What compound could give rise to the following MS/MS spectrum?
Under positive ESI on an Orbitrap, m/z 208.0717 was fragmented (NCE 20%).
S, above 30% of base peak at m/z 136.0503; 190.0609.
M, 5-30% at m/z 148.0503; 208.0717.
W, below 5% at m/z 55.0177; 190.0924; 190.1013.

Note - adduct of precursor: [M+H]+
What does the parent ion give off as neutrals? H2O (water) to 190.0609, C2H4O2 (acetic acid) to 148.0503
So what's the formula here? C9H9N3O3
Which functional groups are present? carboxylic acid; pyridine
Top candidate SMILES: O=C(O)CCn1nc2ccccn2c1=O
